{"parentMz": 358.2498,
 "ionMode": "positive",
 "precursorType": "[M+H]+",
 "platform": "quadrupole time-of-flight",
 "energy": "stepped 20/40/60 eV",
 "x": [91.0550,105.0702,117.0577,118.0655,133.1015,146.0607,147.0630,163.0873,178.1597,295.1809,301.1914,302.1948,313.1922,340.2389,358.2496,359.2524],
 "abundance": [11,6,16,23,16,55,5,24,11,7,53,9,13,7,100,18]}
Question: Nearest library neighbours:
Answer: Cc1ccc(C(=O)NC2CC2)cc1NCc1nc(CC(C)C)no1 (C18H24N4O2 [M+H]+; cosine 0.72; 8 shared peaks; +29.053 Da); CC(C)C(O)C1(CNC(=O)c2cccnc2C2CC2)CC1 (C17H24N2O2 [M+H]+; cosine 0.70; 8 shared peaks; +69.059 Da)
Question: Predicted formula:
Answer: C21H31N3O2
Question: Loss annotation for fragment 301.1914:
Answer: C3H7N
Question: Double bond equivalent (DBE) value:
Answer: 8
Question: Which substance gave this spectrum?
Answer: 2-cyclopropyl-N-[(6R,7R)-2-ethyl-7-hydroxy-1-(propan-2-yl)-2-azaspiro[3.4]octan-6-yl]pyridine-3-carboxamide
Question: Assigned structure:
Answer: CCN1CC2(CC(O)C(NC(=O)c3cccnc3C3CC3)C2)C1C(C)C
